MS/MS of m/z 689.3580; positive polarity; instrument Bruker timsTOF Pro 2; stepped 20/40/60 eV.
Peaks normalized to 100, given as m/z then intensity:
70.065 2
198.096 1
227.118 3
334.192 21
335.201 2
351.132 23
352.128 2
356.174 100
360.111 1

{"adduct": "[2M+Na]+", "formula": "C21H23N3O", "smiles": "CN(c1ccccc1)C1CCN(C(=O)CCc2ccc(C#N)cc2)C1"}
